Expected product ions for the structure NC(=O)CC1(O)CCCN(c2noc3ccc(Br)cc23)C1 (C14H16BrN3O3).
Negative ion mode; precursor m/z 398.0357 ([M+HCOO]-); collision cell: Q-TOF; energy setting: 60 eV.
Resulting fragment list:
s (> 30 %) | 78.9191 195.9409 264.9610
m (5–30 %) | 157.0379 185.0340
w (≤ 5 %) | 65.9986 197.0016 217.0425
Collision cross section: 178.1
